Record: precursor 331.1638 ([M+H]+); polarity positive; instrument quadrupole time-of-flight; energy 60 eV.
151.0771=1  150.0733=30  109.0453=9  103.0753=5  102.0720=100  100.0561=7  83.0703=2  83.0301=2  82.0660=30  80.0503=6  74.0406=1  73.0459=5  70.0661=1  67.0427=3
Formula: C16H21F3N2O2
Precursor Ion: C16H22F3N2O2+
Diagnostic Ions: 109.0453 = fluorobenzyl
Rdbe: 6
Smiles: O(C(F)F)C1CCN(CC(=O)N(CC)Cc2cccc(F)c2)C1
